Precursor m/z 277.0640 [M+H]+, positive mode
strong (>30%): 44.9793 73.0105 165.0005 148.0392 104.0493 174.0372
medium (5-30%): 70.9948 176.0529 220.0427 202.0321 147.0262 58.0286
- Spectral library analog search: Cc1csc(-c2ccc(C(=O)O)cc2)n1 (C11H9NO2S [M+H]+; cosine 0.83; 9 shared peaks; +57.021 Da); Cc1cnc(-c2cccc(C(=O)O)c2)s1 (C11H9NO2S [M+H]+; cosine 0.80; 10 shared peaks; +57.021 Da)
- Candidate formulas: C13H12N2O3S (-0.5 ppm), C10H16ClF3OS (+1.7 ppm), C8H19Cl2N2O2P (+2.2 ppm), C10H13FN2O4S (-4.6 ppm); 26 CHNOPSFCl formulas within 5 ppm
- What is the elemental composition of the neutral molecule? C13H12N2O3S
- Major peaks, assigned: 220.0427 C11H10NO2S+, 202.0321 C11H8NOS+, 176.0529 C10H10NS+, 174.0372 C10H8NS+, 58.0286 C2H4NO+
- Structure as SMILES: c1ccc(C(=O)O)cc1-c1nc(C)c(C(=O)NC)s1
- Which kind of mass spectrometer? Orbitrap ID-X
- Energy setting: NCE 60%
